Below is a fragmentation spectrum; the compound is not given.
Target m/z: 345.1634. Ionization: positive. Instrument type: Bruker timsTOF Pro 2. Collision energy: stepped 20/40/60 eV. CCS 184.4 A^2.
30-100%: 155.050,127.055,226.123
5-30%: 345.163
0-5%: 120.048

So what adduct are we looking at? [M+H]+
Composition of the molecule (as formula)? C19H24N2O2S
Annotated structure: CC(C)(CNC(=O)c1cccc2ccccc12)N1CCS(=O)CC1
